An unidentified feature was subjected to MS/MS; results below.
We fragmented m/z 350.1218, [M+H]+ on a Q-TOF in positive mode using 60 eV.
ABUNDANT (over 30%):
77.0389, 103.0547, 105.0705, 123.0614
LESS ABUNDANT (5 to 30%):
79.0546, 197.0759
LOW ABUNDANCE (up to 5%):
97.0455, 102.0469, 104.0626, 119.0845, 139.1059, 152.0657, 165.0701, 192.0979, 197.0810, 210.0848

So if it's [M+H]+, the molecule itself is 350.1218 - 1.0073 = 349.1145 Da.
formula_candidates=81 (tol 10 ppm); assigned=C18H20FNO3S; error=-0.8 ppm; rdbe=9
Annotated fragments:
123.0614 C8H8F+, loss of C10H13NO3S
103.0547 C8H7+, loss of C10H14FNO3S
97.0455 C6H6F+, loss of C12H15NO3S
79.0546 C6H7+, loss of C12H14FNO3S
77.0389 C6H5+, loss of C12H16FNO3S; phenyl
Verdict: N-[(3-fluoro-4-methylphenyl)methyl]-2-[(3-methylphenyl)methanesulfonyl]acetamide, formula C18H20FNO3S, SMILES Cc1cccc(CS(=O)(=O)CC(=O)NCc2ccc(C)c(F)c2)c1.
